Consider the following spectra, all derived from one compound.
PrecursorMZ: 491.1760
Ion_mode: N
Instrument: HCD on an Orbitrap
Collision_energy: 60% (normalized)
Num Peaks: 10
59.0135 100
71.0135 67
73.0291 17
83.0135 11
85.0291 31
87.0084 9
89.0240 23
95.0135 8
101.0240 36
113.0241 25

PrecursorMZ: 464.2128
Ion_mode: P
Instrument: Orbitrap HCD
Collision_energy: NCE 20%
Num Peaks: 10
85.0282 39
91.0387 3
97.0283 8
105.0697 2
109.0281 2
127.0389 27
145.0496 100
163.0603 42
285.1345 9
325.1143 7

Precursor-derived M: 446.1778 from 491.1760 as [M+HCOO]-; 446.1790 from 464.2128 as [M+NH4]+.
Q: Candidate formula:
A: C20H30O11
Q: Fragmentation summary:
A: from the [M+HCOO]- precursor, 113.0241 C5H5O3-, 101.0240 C4H5O3-, 85.0291 C4H5O2-, 71.0135 C3H3O2-, 59.0135 C2H3O2-
Q: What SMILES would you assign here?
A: O(CCc1ccccc1)C1OC(CO)C(O)C(O)C1OC1OC(CO)C(O)C(O)C1O
Q: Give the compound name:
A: Phenethyl sophoroside
